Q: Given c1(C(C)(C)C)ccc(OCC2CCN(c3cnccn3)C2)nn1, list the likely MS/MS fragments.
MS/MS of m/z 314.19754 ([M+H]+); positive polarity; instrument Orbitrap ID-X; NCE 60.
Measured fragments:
55.05391 (16), 67.05379 (4), 81.04430 (4), 97.03920 (10), 107.05983 (3), 108.05516 (100), 134.07081 (25), 147.07872 (3), 153.10164 (4), 158.07068 (5), 160.08640 (5), 162.10207 (28), 163.12247 (4), 176.08156 (4), 190.13351 (16), 204.14938 (3)
